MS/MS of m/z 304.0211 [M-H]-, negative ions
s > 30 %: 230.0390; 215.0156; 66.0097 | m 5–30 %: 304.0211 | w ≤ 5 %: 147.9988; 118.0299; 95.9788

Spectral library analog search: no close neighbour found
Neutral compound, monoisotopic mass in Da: 305.0293
Which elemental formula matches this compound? C13H11N3O2S2
Which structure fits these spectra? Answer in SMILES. COc1ccc(-c2csc(N3C(=O)CNC3=S)n2)cc1
Which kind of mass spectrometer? Orbitrap ID-X, MSn scans merged into one pseudo-MS2
Energy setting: stepped or merged NCE 20/30/40/60
